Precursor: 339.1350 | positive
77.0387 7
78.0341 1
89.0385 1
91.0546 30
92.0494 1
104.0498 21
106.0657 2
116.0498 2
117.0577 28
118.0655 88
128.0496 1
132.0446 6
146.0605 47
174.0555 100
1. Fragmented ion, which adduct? [M+H]+
2. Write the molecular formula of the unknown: C19H18N2O4
3. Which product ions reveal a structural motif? 91.0546 = benzyl/tropylium, 77.0387 = phenyl
4. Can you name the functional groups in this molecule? ester, amide, lactam, methoxy, benzene ring
5. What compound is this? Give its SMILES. COC(=O)c1ccc(C)c(NC(=O)c2ccc3c(c2)CCC(=O)N3)c1
6. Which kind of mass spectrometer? Bruker timsTOF Pro 2
7. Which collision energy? 60 eV
8. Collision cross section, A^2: 188.9
